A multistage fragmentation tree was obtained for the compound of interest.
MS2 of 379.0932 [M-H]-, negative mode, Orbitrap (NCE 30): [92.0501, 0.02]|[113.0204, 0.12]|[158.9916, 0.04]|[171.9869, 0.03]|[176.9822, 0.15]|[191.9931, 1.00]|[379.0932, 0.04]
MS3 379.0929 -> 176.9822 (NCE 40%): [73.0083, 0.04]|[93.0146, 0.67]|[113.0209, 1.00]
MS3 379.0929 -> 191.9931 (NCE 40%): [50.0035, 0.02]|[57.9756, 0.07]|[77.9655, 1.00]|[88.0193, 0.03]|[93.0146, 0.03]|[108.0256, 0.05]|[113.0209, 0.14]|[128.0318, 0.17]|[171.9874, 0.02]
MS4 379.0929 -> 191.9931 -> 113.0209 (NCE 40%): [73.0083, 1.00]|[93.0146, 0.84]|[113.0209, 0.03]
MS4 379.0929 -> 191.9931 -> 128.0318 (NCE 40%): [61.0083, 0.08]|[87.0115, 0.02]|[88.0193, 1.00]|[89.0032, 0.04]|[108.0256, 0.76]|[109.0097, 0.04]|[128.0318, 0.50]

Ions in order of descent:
C18H17F2N2O3S- -(C12H14N2O)-> C6H3F2O2S-
C18H17F2N2O3S- -(C12H13NO)-> C6H4F2NO2S- -(HNO2S)-> C6H3F2-
{"formula": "C18H18F2N2O3S", "smiles": "O=C(Nc1ccccc1)C1CCN(S(=O)(=O)c2cccc(F)c2F)CC1", "name": "1-(2,3-difluorobenzenesulfonyl)-N-phenylpiperidine-4-carboxamide"}
